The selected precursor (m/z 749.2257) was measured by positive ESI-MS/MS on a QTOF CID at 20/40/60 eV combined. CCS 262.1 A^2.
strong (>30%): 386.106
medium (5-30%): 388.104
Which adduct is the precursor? [2M+Na]+
Calculate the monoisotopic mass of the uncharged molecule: 363.1165
Formula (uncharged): C16H18FN5O2S
